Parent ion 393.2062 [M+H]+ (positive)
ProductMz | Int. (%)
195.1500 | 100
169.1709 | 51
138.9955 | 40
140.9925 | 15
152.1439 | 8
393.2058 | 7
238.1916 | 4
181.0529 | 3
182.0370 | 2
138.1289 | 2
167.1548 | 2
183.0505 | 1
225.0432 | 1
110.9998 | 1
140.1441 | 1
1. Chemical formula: C20H29ClN4O2
2. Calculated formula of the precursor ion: C20H30ClN4O2+
3. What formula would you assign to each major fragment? 238.1916 C13H24N3O+, 195.1500 C11H19N2O+, 169.1709 C10H21N2+, 152.1439 C10H18N+, 138.9955 C7H4ClO+
4. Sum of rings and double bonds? 8
5. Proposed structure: CN1CCC(C2CCN(C(=O)NCCNC(=O)c3ccc(Cl)cc3)C2)CC1
6. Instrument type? Bruker timsTOF Pro 2
7. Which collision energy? 40 eV
8. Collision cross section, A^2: 186.2
